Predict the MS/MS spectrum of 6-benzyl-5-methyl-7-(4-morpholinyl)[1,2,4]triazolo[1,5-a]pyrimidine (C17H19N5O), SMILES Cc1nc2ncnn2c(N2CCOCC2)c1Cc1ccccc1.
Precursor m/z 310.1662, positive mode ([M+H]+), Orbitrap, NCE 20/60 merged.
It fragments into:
85.051 41
91.054 120
109.050 90
154.065 35
266.140 32
310.166 999
